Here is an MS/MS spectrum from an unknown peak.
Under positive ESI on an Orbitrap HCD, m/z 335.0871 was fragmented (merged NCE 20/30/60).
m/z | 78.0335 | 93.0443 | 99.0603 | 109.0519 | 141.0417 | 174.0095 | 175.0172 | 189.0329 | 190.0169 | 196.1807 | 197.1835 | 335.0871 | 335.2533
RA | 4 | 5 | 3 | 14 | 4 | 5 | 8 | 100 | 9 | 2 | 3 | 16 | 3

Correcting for [M+H]+, the parent compound comes out at 335.0871 - 1.0073 = 334.0798 Da.
Mass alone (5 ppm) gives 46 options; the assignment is C13H16F2N2O4S, error -0.2 ppm, RDBE 6.
Working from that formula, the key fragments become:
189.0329 C6H9N2O3S+, loss of C7H8F2O
175.0172 C5H7N2O3S+, loss of C8H10F2O
174.0095 C5H6N2O3S+, loss of C8H11F2O
109.0519 C6H7NO+, loss of C7H10F2NO3S
78.0335 C5H4N+, loss of C8H13F2NO4S
Our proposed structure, COc1ccc(S(=O)(=O)NC(=O)C2CCC(F)(F)CC2)cn1, matches the formula C13H16F2N2O4S.
